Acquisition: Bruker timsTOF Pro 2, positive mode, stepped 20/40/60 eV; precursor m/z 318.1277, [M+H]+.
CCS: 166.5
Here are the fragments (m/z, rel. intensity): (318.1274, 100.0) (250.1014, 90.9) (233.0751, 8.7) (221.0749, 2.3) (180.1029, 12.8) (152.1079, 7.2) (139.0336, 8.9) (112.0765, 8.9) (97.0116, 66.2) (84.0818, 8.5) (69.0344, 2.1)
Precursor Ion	C16H20N3O2S+
Diagnostic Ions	84.0818 = tetrahydropyridinium (piperidine type)
Formula	C16H19N3O2S
Groups	amide; piperidine; thiophene
Name	1-cyclopropanecarbonyl-3-{3-[(thiophen-2-yl)methyl]-1,2,4-oxadiazol-5-yl}piperidine
Smiles	c1(Cc2noc(C3CCCN(C(=O)C4CC4)C3)n2)cccs1
